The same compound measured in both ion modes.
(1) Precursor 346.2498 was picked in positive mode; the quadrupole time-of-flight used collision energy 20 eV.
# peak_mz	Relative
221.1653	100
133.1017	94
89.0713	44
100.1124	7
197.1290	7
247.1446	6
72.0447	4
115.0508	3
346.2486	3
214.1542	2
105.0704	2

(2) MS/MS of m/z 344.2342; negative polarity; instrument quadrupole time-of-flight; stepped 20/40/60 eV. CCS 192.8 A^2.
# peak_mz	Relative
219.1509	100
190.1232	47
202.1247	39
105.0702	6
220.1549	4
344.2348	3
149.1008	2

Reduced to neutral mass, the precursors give 345.2425 from 346.2498 as [M+H]+, 345.2415 from 344.2342 as [M-H]-.
- Molecular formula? C20H31N3O2
- What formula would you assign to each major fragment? from the [M-H]- precursor, 219.1509 C13H19N2O-, 202.1247 C13H16NO-, 190.1232 C12H16NO-, 105.0702 C8H9-
- Candidate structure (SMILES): N(C(=O)CCNC(=O)NC1CCCCC1)C(C)c1ccc(CC)cc1
